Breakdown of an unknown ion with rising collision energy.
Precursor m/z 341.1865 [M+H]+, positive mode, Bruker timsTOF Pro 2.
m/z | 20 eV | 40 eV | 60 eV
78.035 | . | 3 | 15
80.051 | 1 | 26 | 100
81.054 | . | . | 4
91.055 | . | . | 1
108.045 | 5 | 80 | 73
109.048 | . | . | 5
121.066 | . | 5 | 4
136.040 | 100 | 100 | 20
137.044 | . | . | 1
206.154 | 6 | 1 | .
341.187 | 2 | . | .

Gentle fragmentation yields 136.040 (C7H6NO2+) as the main ion, while stronger fragmentation makes 80.051 (C5H6N+) the main ion.
Label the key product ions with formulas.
136.040 C7H6NO2+, 108.045 C6H6NO+, 80.051 C5H6N+, 78.035 C5H4N+
Q: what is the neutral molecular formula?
C20H24N2O3
What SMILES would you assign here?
COc1ccc(C2CCCCCN2C(=O)Cn2ccccc2=O)cc1
